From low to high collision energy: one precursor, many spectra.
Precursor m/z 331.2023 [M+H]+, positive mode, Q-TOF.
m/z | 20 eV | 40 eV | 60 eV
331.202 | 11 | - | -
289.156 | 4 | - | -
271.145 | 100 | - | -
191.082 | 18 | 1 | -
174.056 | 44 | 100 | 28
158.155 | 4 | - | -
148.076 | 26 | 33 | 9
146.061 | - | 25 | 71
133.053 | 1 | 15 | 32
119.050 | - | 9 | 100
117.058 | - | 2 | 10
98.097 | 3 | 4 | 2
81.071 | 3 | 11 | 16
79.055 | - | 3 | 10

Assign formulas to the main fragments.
271.145 C16H19N2O2+, 191.082 C10H11N2O2+, 174.056 C10H8NO2+, 148.076 C9H10NO+, 146.061 C9H8NO+, 133.053 C8H7NO+, 117.058 C8H7N+, 81.071 C6H9+
Give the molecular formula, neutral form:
C19H26N2O3
Can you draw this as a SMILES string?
COc1ccc2[nH]c(C(=O)NC3CCC(OC(C)C)CC3)cc2c1
